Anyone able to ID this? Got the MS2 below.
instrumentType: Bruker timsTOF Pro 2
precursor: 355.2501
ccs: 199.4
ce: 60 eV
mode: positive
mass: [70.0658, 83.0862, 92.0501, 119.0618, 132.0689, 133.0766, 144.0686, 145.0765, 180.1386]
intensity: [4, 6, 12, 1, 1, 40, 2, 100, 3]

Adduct [M+H]+ -> M = 355.2501 - 1.0073 = 354.2428 Da
Mass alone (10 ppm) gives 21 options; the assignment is C21H30N4O, error +2.4 ppm, RDBE 9.
Fragment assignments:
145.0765 C9H9N2+, loss of C12H22N2O
133.0766 C8H9N2+, loss of C13H22N2O
92.0501 C6H6N+, loss of C15H25N3O
83.0862 C6H11+, loss of C15H20N4O
70.0658 C4H8N+, loss of C17H23N3O
Confirmed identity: N-[1-({7-methylimidazo[1,2-a]pyridin-3-yl}methyl)piperidin-4-yl]cyclohexanecarboxamide, C21H30N4O, Cc1ccn2c(CN3CCC(NC(=O)C4CCCCC4)CC3)cnc2c1
